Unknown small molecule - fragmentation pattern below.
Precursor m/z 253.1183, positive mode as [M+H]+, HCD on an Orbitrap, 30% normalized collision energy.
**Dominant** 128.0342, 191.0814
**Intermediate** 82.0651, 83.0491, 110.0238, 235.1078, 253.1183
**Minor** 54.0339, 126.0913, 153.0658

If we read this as [M+H]+, the neutral should be 253.1183 - 1.0073 = 252.1110 Da.
5 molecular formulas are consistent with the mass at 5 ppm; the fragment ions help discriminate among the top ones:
C12H16N2O4 +0.1 ppm, 100%
C10H18F2N2OS +0.9 ppm, 67%
C7H17ClN6O2 +3.5 ppm, 18%
The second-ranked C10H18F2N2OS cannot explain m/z 191.0814, whereas C12H16N2O4 assigns it as C10H11N2O2+.
C12H16N2O4 accounts for the largest share of fragment intensity and is selected (+0.1 ppm, RDBE 6).
Fragment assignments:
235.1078 C12H15N2O3+, loss of water (H2O)
191.0814 C10H11N2O2+, loss of C2H6O2
110.0238 C5H4NO2+, loss of C7H13NO2
83.0491 C5H7O+, loss of C7H10N2O3
82.0651 C5H8N+, loss of C7H9NO4
Output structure Cc1nc(C(=O)N2CCC(CC(=O)O)CC2)co1, formula C12H16N2O4.
